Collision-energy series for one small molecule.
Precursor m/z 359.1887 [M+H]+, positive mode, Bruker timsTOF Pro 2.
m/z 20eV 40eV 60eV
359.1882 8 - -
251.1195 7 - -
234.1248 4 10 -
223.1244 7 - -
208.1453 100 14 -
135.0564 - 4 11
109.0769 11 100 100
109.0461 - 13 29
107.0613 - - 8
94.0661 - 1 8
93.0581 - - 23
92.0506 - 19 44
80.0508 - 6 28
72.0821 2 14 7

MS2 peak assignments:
109.0461 C7H6F+, 72.0821 C4H10N+
Formula:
C19H23FN4O2
What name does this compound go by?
2-({[(4-fluorophenyl)methyl]carbamoyl}amino)-N-[(pyridin-3-yl)methyl]pentanamide
Candidate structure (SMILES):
C(CCC)(NC(=O)NCc1ccc(F)cc1)C(=O)NCc1cccnc1
